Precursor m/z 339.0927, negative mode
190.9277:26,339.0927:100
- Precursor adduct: [M+Cl]-
- Formulas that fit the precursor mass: C11H20F4N2OS (+0.2 ppm), C9H17FN8OS (+1.0 ppm), C15H22ClFO3 (-2.8 ppm), C16H17FN2O3 (+3.2 ppm), C16H20N2O2S (-4.1 ppm); 21 CHNOPSFCl formulas within 5 ppm
- State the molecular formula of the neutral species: C16H20N2O2S
- MS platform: Orbitrap ID-X
- Energy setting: 15% (normalized)
